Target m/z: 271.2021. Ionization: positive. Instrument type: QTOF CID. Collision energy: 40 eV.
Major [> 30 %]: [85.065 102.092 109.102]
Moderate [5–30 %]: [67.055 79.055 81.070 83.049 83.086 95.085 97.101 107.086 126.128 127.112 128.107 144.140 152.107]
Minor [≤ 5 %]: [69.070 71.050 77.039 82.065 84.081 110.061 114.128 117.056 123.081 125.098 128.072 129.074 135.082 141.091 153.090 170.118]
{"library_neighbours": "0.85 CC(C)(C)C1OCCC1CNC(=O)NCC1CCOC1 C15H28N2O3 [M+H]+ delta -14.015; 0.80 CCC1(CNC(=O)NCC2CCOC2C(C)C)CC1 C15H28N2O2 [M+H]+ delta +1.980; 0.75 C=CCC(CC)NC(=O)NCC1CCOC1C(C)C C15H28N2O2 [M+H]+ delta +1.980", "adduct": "[M+H]+", "candidate_formulas": "C14H26N2O3 (+1.8 ppm), C12H23FN6 (-7.4 ppm), C7H23FN8O2 (+7.5 ppm), C14H26F4 (-8.3 ppm)", "formula": "C14H26N2O3", "fragments": "109.102 C8H13+, 102.092 C5H12NO+, 85.065 C5H9O+", "smiles": "CC(C)C1OCCC1CNC(=O)NCC1CCOC1", "name": "1-[(oxolan-3-yl)methyl]-3-{[(2R,3R)-2-(propan-2-yl)oxolan-3-yl]methyl}urea"}
